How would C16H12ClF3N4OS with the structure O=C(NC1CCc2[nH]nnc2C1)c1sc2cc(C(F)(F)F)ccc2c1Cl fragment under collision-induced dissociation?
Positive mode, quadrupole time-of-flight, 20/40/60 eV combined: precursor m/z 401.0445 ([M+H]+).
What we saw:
high (over 30%): 94.066; 234.959 [C9H3ClF3S+]; 262.955 [C10H3ClF3OS+]; 373.039; 401.045 [C16H13ClF3N4OS+]
mid (5 to 30%): 77.039; 122.072; 279.981 [C10H6ClF3NOS+]
